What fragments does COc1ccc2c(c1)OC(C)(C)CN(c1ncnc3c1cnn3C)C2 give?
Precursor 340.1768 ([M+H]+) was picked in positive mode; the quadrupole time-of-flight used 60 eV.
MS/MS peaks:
> 30 %: 133.0518 135.0679 150.0784 162.0811 204.1252
5–30 %: 109.0654 123.0672 137.0605 163.0985 174.0787 177.1144
CCS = 180.2
